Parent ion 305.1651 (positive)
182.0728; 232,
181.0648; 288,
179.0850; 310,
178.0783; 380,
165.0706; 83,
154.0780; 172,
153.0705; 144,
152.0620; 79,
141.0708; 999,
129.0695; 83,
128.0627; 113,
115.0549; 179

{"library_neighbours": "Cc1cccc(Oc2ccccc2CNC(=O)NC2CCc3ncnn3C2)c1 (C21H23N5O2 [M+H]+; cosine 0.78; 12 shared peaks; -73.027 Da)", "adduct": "[M+H]+", "neutral_mass": "304.1576", "formula": "C20H20N2O", "rdbe": "12", "smiles": "c1(CNC2CCCOc3c2ccc2ccccc32)ccncc1", "instrument": "Bruker timsTOF Pro 2", "collision_energy": "60 eV", "ccs": "165.0"}
